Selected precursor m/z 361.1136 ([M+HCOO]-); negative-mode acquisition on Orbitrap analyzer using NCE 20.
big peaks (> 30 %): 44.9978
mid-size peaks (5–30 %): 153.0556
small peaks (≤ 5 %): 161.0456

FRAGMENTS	153.0556 C8H9O3-, 44.9978 CHO2-
FORMULA	C14H20O8
CLASS	Organooxygen compounds / Carbohydrates and carbohydrate conjugates
NAME	vanilloloside
SMILES	COc1cc(CO)ccc1OC1OC(CO)C(O)C(O)C1O
